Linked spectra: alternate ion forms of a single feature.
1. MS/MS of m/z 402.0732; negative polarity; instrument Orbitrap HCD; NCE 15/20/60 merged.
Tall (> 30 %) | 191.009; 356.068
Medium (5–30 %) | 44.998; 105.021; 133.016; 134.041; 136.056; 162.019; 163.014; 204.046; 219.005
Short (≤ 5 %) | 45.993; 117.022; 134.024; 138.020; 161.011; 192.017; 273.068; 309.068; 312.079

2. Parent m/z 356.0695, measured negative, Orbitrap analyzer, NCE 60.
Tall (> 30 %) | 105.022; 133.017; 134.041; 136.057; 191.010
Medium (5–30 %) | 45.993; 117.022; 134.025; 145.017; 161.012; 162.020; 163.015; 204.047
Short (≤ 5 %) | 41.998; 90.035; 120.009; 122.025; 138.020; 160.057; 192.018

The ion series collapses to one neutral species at 357.0750 from 402.0732 as [M+HCOO]-; 357.0768 from 356.0695 as [M-H]-.
{"formula": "C17H12FN3O5", "fragments": "from the [M-H]- precursor, 191.010 C8H3N2O4-; 136.057 C8H7FN-; 134.041 C8H5FN-; 133.017 C7H3NO2-; 105.022 C6H3NO-", "smiles": "O=C(Cn1c(=O)oc2cc([N+](=O)[O-])ccc21)N1CCc2ccc(F)cc21"}
